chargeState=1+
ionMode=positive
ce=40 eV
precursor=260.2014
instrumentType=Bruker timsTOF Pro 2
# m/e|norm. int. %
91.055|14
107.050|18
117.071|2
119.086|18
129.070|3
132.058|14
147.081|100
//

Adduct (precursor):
[M+H]+
What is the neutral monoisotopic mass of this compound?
259.1936
The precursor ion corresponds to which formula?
C17H26NO+
Determine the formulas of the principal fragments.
147.081 C10H11O+, 132.058 C9H8O+, 119.086 C9H11+, 107.050 C7H7O+, 91.055 C7H7+
m/z 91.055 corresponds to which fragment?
C7H7+
Single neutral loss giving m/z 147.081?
C7H15N
Peaks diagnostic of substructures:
107.050 = hydroxybenzyl; 91.055 = benzyl/tropylium
Composition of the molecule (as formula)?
C17H25NO
What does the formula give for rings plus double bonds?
6
Notes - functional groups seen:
phenol, secondary amine, benzene ring
Best-matching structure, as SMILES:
CC1(C)CC(CNC2CCCc3ccc(O)cc32)C1
Identify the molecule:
8-{[(3,3-dimethylcyclobutyl)methyl]amino}-5,6,7,8-tetrahydronaphthalen-2-ol
